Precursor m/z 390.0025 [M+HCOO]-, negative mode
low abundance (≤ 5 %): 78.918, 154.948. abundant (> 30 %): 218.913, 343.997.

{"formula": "C13H16BrNO3S", "fragments": "343.997 C13H15BrNO3S-, 218.913 C6H4BrO2S-", "diagnostic_ions": "78.918 = bromide", "groups": "amide, sulfone, benzene ring, aryl bromide", "smiles": "C=C(C)CNC(=O)CCS(=O)(=O)c1cccc(Br)c1", "instrument": "Bruker timsTOF Pro 2", "collision_energy": "20 eV", "ccs": "177.8"}
